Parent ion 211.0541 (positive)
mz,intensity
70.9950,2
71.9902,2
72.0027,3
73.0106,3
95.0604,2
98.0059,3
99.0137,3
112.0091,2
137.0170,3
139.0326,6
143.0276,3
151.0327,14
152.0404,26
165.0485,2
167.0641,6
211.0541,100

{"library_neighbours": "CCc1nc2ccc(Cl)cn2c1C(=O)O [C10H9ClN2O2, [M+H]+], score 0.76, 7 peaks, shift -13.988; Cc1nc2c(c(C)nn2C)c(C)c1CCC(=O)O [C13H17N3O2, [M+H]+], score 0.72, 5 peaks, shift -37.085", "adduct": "[M+H]+", "formula": "C9H10N2O2S", "smiles": "n1c(CC)c(C(=O)O)n2cc(C)sc12", "instrument": "Orbitrap ID-X", "collision_energy": "NCE 20/45/60 merged"}
